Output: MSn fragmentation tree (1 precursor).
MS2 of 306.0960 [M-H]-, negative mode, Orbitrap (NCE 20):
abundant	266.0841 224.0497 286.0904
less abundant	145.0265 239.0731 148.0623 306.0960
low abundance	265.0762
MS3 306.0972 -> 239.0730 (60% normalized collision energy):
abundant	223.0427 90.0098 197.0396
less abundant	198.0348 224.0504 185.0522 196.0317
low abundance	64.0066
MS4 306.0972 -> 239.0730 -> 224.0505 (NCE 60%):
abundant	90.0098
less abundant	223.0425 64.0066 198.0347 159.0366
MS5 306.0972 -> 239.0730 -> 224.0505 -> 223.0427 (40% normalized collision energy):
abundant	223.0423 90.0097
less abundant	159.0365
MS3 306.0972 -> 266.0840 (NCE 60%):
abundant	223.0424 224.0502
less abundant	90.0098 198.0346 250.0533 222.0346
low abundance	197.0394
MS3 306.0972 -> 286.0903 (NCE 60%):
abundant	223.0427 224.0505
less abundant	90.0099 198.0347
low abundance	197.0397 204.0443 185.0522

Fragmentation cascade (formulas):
C14H11F3N5- -(F2H2)-> C14H9FN5-
C14H11F3N5- -(FH)-> C14H10F2N5-
Formula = C14H12F3N5
Smiles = c1(CCNc2ncnc3c2cnn3C)ccc(F)c(F)c1F
